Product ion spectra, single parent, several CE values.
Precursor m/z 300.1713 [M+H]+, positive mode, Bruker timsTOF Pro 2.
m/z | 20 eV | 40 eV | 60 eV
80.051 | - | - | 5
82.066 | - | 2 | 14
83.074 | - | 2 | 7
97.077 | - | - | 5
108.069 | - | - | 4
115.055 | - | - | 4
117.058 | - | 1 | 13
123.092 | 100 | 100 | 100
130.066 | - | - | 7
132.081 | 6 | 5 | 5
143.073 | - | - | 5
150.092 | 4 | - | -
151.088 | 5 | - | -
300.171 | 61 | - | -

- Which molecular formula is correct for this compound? C17H21N3O2
- Structure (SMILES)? Cc1n[nH]c(C)c1C(C)C(=O)N1CC(CO)c2ccccc21
